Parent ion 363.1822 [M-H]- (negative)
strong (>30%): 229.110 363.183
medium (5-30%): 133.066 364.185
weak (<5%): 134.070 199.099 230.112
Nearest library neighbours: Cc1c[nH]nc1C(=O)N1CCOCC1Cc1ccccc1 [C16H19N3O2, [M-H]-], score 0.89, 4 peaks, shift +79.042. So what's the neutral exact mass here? 364.1899. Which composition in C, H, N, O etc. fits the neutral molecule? C21H24N4O2. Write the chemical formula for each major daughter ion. 229.110 C12H13N4O-, 133.066 C9H9O-. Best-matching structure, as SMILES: Cc1cc(C)n2nc(C)c(C(=O)NCCOc3ccc4c(c3)CCC4)c2n1. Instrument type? Bruker timsTOF Pro 2. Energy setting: 20 eV. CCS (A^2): 184.8.
